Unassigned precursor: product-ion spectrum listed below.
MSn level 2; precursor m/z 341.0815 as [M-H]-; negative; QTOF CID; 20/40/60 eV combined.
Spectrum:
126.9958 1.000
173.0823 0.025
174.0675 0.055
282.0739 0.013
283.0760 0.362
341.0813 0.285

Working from [M-H]-: M = 341.0815 + 1.0073 = 342.0888 Da.
Of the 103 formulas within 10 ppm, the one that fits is C17H15ClN4O2 (+1.2 ppm, RDBE 12).
Annotated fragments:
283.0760 C15H12ClN4-, loss of C2H2O2
126.9958 C6H4ClO-, loss of C11H10N4O
Putative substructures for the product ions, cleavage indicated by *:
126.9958 *Oc1ccccc1Cl
Conclusion: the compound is c1(-c2nncn2C)cccc(NC(=O)COc2ccccc2Cl)c1, formula C17H15ClN4O2.
